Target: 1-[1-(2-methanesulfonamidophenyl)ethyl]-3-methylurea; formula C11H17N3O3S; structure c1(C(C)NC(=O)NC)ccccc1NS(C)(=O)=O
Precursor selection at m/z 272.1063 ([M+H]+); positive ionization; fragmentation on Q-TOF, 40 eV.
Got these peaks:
LARGE, 30-100%:
118.0652 [C8H8N+] 119.0724
MEDIUM, 5-30%:
91.0537 [C7H7+] 104.0510
SMALL, 0-5%:
121.0746 134.0851 [C8H10N2+]
CCS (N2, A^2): 158.0
